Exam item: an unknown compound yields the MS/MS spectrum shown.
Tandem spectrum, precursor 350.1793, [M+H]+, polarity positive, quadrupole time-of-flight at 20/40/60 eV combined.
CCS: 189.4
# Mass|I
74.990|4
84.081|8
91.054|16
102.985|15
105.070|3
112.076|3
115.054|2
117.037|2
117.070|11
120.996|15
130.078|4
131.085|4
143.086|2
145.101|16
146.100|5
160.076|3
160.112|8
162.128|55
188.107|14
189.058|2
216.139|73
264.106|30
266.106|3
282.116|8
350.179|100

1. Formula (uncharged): C19H27NO3S
2. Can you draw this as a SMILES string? O=C(CCS(=O)(=O)C1CCCC1)N1CCC(c2ccccc2)CC1
